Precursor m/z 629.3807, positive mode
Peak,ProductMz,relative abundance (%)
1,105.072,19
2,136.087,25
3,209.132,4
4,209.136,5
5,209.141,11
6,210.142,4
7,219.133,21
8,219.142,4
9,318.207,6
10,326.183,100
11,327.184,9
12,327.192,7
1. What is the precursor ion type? [2M+Na]+
2. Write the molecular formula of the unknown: C17H25N3O2
3. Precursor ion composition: C34H50N6NaO4+
4. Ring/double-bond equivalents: 7
5. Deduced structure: CC(NCC1CN(C)CCO1)C(=O)N1CCc2ccccc21
6. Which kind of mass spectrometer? Bruker timsTOF Pro 2
7. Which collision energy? 60 eV
8. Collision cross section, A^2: 252.7
